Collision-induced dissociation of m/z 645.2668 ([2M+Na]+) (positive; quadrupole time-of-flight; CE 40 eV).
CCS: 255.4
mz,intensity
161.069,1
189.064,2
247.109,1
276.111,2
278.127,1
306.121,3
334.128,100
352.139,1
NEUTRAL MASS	311.1382
FORMULA	C16H17N5O2
FRAGMENTS	334.128 C16H17N5NaO2+
GROUPS	benzene ring
SMILES	Cc1ccc(-c2noc(-c3cn(CC4(C)COC4)nn3)n2)cc1
NAME	5-{1-[(3-methyloxetan-3-yl)methyl]-1H-1,2,3-triazol-4-yl}-3-(4-methylphenyl)-1,2,4-oxadiazole
